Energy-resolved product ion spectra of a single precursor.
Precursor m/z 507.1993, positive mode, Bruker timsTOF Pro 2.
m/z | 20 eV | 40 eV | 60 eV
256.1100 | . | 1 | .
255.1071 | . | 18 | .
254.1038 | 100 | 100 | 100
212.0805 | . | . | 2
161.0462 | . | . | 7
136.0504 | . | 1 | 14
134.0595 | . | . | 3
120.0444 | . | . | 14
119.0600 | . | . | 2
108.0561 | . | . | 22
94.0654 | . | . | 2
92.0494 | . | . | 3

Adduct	[2M+H]+
Fragments	254.1038 C13H12N5O+, 120.0444 C7H6NO+
Formula	C13H11N5O
Smiles	O=C(Nc1ccc2nncn2c1)c1cncc(C)c1
